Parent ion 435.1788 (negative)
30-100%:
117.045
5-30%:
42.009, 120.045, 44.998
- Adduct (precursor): [M+HCOO]-
- exact_mass_neutral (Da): 390.1804
- Formula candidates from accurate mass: C12H24FN10O2P (+0.2 ppm), C21H22N6O2 (+0.4 ppm), C19H31ClO6 (-0.8 ppm), C20H32ClFO2S (+2.7 ppm), C16H30F4N2S2 (+5.0 ppm); 56 CHNOPSFCl formulas within 5 ppm
- Suggest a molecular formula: C21H22N6O2
- Structural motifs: amide; benzene ring; piperidine
- Identify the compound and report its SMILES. c1ccccc1-n1nnnc1CNC(=O)C1CCCCN1C(=O)c1ccccc1
- Which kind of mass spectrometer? Orbitrap ID-X
- CE: NCE 60%
